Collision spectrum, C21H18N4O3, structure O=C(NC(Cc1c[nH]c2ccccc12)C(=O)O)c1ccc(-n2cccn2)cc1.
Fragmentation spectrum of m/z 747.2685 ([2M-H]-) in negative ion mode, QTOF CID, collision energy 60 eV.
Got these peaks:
30-100% at m/z 186.068	200.084	329.143.
5-30% at m/z 116.050	143.059	226.062	244.073	373.130.
0-5% at m/z 198.069	311.130.
